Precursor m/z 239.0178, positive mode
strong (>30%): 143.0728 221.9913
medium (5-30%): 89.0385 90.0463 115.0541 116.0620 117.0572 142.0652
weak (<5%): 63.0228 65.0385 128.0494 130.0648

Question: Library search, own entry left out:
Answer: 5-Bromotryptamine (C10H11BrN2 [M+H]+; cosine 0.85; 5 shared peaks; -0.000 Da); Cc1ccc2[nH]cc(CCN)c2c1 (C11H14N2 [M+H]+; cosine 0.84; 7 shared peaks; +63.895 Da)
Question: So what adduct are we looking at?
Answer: [M+H]+
Question: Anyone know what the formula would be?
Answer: C10H11BrN2
Question: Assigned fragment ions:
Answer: 221.9913 C10H9BrN+; 143.0728 C10H9N+; 142.0652 C10H8N+; 117.0572 C8H7N+; 115.0541 C9H7+
Question: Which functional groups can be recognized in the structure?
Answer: primary amine; benzene ring; indole; aryl bromide
Question: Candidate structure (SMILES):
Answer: NCCc1c[nH]c2cc(Br)ccc12
Question: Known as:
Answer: 2-(6-bromo-1H-indol-3-yl)ethanamine
Question: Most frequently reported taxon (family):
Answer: Didemnidae
Question: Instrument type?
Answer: Orbitrap ID-X, MSn scans merged into one pseudo-MS2
Question: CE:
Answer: stepped or merged NCE 15/20/40/60
